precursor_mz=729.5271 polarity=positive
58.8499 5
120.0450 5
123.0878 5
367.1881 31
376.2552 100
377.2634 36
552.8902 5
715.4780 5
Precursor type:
[2M+Na]+
Write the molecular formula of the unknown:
C19H35N3O3
In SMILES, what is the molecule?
COC1CCC(N(C)C(=O)C2CCCN(C(=O)NCC(C)C)C2)CC1
Which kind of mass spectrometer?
Bruker timsTOF Pro 2
Collision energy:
20 eV
Collision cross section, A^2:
258.8
